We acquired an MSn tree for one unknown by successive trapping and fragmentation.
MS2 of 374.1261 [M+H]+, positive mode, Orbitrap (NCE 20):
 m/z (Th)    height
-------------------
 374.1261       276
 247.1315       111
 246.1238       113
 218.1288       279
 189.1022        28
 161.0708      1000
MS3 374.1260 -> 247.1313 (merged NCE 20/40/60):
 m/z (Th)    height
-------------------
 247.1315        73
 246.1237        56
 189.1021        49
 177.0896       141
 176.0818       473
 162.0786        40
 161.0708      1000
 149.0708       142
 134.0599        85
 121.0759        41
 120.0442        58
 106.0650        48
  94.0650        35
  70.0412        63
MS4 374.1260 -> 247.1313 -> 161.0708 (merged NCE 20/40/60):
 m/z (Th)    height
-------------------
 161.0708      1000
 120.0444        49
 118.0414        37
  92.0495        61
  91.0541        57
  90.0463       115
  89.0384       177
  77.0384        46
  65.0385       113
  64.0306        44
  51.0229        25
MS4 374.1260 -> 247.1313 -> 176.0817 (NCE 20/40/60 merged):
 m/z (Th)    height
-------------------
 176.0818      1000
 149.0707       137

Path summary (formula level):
C19H21ClN3O3+ -(C6H4ClO)-> C13H17N3O2+ -(C4H8NO)-> C9H9N2O+
C19H21ClN3O3+ -(C6H4ClO)-> C13H17N3O2+ -(C4H7O)-> C9H10N3O+
- Which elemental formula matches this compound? C19H20ClN3O3
- Output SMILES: Cn1nc(CNC(=O)C(C)(C)Oc2ccc(Cl)cc2)cc1-c1ccco1
